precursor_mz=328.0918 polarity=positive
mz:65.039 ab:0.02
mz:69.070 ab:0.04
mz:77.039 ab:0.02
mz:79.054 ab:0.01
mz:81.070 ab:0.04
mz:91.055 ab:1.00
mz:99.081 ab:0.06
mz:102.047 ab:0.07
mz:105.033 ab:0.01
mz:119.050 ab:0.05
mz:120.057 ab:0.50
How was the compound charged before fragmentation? [M+H]+
Composition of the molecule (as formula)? C15H22BrNO2
Which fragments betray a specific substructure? 91.055 = benzyl/tropylium
Elucidated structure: c1c(Br)cccc1C(CO)N(C)CC1CCOCC1
MS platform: Bruker timsTOF Pro 2
Energy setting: 60 eV
CCS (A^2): 171.5
